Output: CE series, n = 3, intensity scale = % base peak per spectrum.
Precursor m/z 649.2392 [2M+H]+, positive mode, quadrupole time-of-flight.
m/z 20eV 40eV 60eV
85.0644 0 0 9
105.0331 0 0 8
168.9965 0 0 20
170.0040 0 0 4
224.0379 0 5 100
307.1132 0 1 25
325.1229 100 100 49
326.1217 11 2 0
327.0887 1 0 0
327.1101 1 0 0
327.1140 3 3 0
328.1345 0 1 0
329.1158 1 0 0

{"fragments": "224.0379 C10H10NO3S+; 168.9965 C7H5O3S+", "formula": "C15H20N2O4S", "name": "N-(oxan-3-yl)-3-[(prop-2-en-1-yl)sulfamoyl]benzamide", "smiles": "C=CCNS(=O)(=O)c1cccc(C(=O)NC2CCCOC2)c1"}
